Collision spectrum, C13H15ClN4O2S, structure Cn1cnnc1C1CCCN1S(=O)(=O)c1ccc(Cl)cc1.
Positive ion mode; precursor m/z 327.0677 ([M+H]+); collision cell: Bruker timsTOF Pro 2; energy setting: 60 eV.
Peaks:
>30%:
111.000
5-30%:
75.023, 84.055
<5%:
74.016, 139.005
CCS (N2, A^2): 171.2
